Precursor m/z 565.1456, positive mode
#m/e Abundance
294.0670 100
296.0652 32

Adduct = [2M+Na]+
Formula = C13H15ClFNO2
Instrument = Bruker timsTOF Pro 2
Collision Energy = 20/40/60 eV combined
Ccs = 222.0
